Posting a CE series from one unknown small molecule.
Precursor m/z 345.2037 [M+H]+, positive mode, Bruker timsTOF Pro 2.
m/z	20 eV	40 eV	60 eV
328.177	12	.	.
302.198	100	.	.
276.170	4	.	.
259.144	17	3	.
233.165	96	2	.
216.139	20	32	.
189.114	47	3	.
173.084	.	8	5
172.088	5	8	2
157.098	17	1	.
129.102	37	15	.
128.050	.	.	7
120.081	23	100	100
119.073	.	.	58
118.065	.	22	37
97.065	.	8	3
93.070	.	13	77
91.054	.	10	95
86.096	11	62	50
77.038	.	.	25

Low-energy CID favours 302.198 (C16H24N5O+), whereas high-energy CID favours 120.081 (C8H10N+).
1. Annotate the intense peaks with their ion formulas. 328.177 C17H22N5O2+, 302.198 C16H24N5O+, 259.144 C15H19N2O2+, 233.165 C14H21N2O+, 216.139 C14H18NO+, 189.114 C10H13N4+, 157.098 C7H13N2O2+, 129.102 C6H13N2O+
2. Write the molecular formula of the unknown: C17H24N6O2
3. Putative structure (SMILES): CC(C)CC(NC(N)=O)C(=O)NCc1ccc(Cn2cncn2)cc1
